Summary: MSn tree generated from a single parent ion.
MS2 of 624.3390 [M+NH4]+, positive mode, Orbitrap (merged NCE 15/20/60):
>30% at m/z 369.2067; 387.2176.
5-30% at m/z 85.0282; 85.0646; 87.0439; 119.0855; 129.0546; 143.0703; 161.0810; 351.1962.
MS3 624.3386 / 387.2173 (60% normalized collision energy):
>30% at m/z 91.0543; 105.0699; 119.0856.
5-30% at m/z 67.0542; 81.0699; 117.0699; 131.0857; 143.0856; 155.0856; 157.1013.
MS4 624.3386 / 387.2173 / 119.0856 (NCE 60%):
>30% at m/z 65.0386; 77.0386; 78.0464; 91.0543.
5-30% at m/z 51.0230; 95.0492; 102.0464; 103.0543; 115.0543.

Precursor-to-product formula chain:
C32H50NO11+, minus C9H19NO6 gives C23H31O5+, minus C14H20O5 gives C9H11+
{"formula": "C32H46O11", "class": "Steroidal glycosides", "smiles": "COC1C(O)C(C)OC(OC2C=C3C(OC(C)=O)CC4(O)C(CCC5(C)C(C6=CC(=O)OC6)CCC54O)C3(C)CC2)C1O"}
